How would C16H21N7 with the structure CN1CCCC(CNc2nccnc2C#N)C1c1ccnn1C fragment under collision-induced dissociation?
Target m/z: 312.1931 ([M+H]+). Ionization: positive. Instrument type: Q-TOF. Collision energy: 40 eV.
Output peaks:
161.108; 30.4 C10H13N2+
149.108; 100.0 C9H13N2+
135.092; 33.5 C8H11N2+
110.098; 62.8 C7H12N+
97.090; 32.6 C6H11N+
96.082; 22.2 C6H10N+
95.062; 94.5 C5H7N2+
CCS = 174.7
